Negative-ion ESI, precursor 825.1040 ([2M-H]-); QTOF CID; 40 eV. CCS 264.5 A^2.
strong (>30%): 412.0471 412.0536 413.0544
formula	C18H13Cl2N7O
precursor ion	C36H25Cl4N14O2-
